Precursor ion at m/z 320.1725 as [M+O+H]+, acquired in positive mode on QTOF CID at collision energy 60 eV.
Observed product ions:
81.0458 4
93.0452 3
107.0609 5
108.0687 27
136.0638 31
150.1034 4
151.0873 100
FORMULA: C15H21N5O2
FRAGMENTS: 151.0873 C8H11N2O+; 150.1034 C8H12N3+; 108.0687 C6H8N2+; 107.0609 C6H7N2+; 81.0458 C4H5N2+
GROUPS: amide; pyrazole
SMILES: c1nn(C)cc1C(C)NC(=O)c1c[nH]nc1C1CCOCC1
